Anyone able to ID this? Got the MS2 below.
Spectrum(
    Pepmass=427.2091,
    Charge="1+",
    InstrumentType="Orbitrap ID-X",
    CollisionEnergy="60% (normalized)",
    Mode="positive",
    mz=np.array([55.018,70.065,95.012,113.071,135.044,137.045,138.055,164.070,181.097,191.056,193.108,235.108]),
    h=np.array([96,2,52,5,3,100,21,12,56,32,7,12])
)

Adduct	[M+H]+
Neutral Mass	426.2016
Precursor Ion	C21H27N6O4+
Fragments	181.097 C9H13N2O2+, 137.045 C5H5N4O+, 55.018 C3H3O+
Formula	C21H26N6O4
Rdbe	12
Groups	amide; piperazine; furan; pyrazole; pyrimidine
Smiles	CC(C)(C)n1ncc2c(=O)n(CCC(=O)N3CCN(C(=O)c4ccco4)CC3)cnc21
